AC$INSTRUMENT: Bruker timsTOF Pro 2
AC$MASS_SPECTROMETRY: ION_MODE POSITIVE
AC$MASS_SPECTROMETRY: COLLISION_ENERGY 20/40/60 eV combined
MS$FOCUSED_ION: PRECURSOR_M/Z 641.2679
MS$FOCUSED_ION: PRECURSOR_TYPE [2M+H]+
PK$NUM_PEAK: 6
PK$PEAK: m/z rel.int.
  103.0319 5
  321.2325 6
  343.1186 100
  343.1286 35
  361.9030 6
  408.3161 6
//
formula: C17H21ClN2O2
rdbe: 8
smiles: O=C(NCC1(c2ccccc2Cl)CC1)NC1C=CC(CO)C1
